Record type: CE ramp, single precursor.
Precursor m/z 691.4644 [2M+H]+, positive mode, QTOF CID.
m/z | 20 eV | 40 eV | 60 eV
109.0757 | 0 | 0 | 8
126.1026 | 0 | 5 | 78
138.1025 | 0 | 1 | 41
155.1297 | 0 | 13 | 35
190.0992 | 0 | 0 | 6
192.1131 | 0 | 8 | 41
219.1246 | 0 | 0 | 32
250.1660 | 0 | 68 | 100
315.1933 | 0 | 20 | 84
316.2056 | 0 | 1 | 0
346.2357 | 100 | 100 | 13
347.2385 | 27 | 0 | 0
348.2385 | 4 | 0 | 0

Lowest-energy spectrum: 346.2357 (C17H28N7O+) on top. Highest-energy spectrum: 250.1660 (C12H20N5O+) on top.
Assign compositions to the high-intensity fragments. 346.2357 C17H28N7O+, 315.1933 C16H23N6O+, 250.1660 C12H20N5O+, 219.1246 C11H15N4O+, 192.1131 C10H14N3O+, 155.1297 C7H15N4+, 138.1025 C7H12N3+, 126.1026 C6H12N3+
Molecular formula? C17H27N7O
Deduced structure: c1(C(C)C)nnc(CNC2CC(=O)N(C)C2c2cnn(C)c2C)n1C
